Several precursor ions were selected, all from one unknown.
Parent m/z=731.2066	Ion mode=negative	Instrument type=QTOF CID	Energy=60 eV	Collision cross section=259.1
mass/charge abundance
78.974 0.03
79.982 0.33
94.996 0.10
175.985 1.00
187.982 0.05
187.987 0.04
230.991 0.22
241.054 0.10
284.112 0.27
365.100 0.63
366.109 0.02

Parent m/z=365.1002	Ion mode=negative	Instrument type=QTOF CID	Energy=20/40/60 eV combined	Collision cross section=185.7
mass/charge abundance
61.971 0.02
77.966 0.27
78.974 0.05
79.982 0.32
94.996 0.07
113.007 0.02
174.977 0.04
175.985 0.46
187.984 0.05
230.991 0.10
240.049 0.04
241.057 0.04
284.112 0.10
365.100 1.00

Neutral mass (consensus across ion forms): 366.1069 from 731.2066 as [2M-H]-, 366.1075 from 365.1002 as [M-H]-
Formula: C17H22N2O3S2
Fragments: from the [M-H]- precursor, 284.112 C17H18NOS-; 175.985 C5H6NO2S2-; 94.996 C5H3S-; 79.982 H2NO2S-; 77.966 NO2S-
Name: 2-phenyl-N-[2-(5-sulfamoylthiophen-2-yl)ethyl]pentanamide
Smiles: CCCC(C(=O)NCCc1ccc(S(N)(=O)=O)s1)c1ccccc1
